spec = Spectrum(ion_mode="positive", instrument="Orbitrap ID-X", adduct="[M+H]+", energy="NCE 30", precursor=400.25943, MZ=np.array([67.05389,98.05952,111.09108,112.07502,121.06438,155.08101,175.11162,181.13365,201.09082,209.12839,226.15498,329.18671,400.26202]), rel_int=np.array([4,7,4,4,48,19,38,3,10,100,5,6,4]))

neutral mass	399.2522
fragments	209.12839 C11H17N2O2+, 175.11162 C12H15O+, 121.06438 C8H9O+
formula	C23H33N3O3
smiles	COc1cccc(CC(NC(=O)C2CCCN(C(=O)N3CCCC3)C2)C2CC2)c1
